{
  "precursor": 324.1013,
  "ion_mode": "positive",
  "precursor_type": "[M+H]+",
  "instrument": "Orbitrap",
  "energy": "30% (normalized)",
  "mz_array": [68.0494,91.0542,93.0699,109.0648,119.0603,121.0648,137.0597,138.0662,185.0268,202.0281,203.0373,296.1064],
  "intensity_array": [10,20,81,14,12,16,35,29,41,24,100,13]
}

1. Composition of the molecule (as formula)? C14H17N3O4S
2. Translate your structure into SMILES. c1cc(OC)c(S(=O)(=O)N2CCC(c3ncon3)C2)cc1C
